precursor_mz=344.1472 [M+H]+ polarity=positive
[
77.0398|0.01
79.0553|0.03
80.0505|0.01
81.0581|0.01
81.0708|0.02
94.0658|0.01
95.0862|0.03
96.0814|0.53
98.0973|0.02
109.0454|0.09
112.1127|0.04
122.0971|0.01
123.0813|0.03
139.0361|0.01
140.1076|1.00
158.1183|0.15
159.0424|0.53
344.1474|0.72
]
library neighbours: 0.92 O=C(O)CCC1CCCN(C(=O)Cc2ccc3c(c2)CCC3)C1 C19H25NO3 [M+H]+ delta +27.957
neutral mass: 343.1395
formula: C17H20F3NO3
fragments: 159.0424 C8H6F3+; 140.1076 C8H14NO+; 96.0814 C6H10N+
smiles: O=C(O)CC1CCCN(C(=O)Cc2ccc(C(F)(F)F)cc2)CC1
instrument: Bruker timsTOF Pro 2
collision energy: 20/40/60 eV combined
ccs: 178.5
